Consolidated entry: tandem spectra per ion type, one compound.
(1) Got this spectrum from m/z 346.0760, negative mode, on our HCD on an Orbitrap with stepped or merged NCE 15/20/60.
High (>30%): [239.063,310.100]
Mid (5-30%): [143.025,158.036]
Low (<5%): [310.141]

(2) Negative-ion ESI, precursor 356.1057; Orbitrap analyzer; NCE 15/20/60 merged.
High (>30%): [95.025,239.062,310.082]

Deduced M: 311.1066 from 346.0760 as [M+Cl]-; 311.1075 from 356.1057 as [M+HCOO]-.
1. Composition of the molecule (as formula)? C17H14FN3O2
2. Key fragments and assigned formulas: from the [M+HCOO]- precursor, 95.025 C4H3N2O-
3. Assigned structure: CCc1nnc(-c2ccc(NC(=O)c3ccc(F)cc3)cc2)o1
